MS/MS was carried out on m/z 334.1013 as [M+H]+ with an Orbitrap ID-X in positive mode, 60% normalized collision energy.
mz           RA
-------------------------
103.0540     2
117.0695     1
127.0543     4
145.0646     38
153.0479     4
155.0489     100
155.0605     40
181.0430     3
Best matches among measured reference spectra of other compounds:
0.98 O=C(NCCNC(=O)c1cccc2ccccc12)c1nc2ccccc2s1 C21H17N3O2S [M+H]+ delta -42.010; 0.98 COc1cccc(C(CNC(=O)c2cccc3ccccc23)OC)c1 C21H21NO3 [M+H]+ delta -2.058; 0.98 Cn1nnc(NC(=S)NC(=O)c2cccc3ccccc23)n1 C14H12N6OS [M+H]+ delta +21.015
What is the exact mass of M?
333.0936
Best-fit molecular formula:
C19H15N3OS
Which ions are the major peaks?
155.0489 C11H7O+, 127.0543 C10H7+
Structure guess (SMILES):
Cc1cc(C)c2sc(NC(=O)c3ccc4ccccc4c3)nc2n1
